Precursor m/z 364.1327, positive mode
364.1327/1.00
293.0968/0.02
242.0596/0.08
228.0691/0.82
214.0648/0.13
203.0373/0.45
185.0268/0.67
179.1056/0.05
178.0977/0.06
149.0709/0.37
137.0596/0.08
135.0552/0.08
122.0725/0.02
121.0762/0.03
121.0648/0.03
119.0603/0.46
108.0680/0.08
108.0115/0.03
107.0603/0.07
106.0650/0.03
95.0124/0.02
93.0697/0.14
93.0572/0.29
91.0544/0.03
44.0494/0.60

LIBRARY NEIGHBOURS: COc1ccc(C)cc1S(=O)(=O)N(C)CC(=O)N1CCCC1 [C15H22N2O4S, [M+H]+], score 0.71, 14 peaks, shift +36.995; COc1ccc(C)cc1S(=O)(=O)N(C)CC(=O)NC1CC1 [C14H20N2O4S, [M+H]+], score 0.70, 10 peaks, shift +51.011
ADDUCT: [M+H]+
FORMULA: C17H21N3O4S
PRECURSOR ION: C17H22N3O4S+
FRAGMENTS: 228.0691 C10H14NO3S+, 214.0648 C8H12N3O2S+, 185.0268 C8H9O3S+, 149.0709 C8H9N2O+, 119.0603 C7H7N2+, 93.0697 C7H9+, 93.0572 C6H7N+, 44.0494 C2H6N+
SMILES: COc1ccc(C)cc1S(=O)(=O)N(C)CC(=O)NCc1ccncc1
INSTRUMENT: Orbitrap ID-X
COLLISION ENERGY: NCE 30
